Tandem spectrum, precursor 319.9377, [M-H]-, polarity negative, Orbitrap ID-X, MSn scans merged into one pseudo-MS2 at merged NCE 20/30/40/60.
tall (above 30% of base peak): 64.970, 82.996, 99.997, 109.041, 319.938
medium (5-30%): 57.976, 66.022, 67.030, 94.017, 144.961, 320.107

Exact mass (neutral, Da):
320.9452
Elemental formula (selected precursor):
C11H8Cl2NO2S2-
Annotate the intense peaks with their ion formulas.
144.961 C6H3Cl2-; 82.996 C4H3S-; 64.970 HO2S-
Note: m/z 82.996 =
C4H3S-
Name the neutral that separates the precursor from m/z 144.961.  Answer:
C5H5NO2S2
Anyone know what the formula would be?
C11H9Cl2NO2S2
Unsaturation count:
7
Which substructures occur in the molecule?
sulfonamide; benzene ring; thiophene; aryl chloride
What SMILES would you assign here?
O=S(=O)(NCc1cccs1)c1cc(Cl)ccc1Cl
What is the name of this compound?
2,5-dichloro-N-(thiophen-2-ylmethyl)benzenesulfonamide
